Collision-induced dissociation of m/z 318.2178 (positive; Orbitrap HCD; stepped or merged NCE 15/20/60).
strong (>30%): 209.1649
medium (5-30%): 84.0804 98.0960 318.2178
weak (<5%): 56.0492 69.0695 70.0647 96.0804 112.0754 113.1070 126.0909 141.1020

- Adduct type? [M+H]+
- Write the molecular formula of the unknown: C18H27N3O2
- Proposed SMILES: Cc1cccnc1OCC1CCN(C2CCCCNC2=O)CC1
